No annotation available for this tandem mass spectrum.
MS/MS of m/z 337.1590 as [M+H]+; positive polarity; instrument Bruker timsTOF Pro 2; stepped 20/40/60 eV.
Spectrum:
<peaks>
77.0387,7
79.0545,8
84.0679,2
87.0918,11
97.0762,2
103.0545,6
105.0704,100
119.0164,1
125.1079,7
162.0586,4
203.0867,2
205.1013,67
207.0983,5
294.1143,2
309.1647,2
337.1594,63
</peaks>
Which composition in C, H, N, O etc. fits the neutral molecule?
C17H24N2O3S
Propose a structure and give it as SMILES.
Cc1ccccc1CC(=O)N1CCN(C2CCS(=O)(=O)C2)CC1
